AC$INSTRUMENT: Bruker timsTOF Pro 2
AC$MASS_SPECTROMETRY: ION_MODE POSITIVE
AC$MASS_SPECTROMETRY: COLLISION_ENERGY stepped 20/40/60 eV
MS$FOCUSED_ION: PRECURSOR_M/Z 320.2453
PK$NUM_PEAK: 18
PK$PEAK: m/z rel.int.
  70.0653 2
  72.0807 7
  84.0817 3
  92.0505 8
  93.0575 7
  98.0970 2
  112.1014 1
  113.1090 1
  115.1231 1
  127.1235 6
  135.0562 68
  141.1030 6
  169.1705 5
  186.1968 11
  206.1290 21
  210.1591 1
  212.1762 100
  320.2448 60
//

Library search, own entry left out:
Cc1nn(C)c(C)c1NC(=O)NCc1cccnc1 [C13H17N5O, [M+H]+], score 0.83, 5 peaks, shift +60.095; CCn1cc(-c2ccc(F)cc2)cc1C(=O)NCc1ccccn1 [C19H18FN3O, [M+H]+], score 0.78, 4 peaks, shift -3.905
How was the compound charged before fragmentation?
[M+H]+
Possible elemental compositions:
C14H30FN5O2 (-1.0 ppm), C17H29N5O (+2.5 ppm), C17H37NS2 (+4.0 ppm), C16H33NO5 (+6.7 ppm), C14H33N5OS (-8.0 ppm); 7 CHNOPSFCl formulas within 10 ppm
From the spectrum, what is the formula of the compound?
C17H29N5O
Peak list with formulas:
212.1762 C11H22N3O+, 206.1290 C11H16N3O+, 135.0562 C7H7N2O+
SMILES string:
CCN1CCN(CC(C)CNC(=O)NCc2cccnc2)CC1
